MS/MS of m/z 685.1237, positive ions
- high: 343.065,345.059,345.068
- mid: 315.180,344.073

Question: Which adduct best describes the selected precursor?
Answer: [2M+H]+
Question: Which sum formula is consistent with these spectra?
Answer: C14H19BrN2O3
Question: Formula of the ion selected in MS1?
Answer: C28H39Br2N4O6+
Question: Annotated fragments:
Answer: 343.065 C14H20BrN2O3+
Question: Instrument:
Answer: Bruker timsTOF Pro 2
Question: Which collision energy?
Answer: 20 eV
Question: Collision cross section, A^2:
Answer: 223.8
